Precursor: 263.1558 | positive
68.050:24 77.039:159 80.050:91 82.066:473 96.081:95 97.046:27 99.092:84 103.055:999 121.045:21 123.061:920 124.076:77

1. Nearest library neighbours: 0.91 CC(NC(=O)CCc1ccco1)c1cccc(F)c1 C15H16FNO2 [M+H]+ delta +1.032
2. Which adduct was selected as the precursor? [M+H]+
3. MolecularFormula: C15H19FN2O
4. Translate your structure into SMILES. CC(NC1CC(=O)N(C2CC2)C1)c1cccc(F)c1
5. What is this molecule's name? 1-cyclopropyl-4-{[1-(3-fluorophenyl)ethyl]amino}pyrrolidin-2-one
6. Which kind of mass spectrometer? Bruker timsTOF Pro 2
7. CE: 40 eV
8. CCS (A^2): 161.0
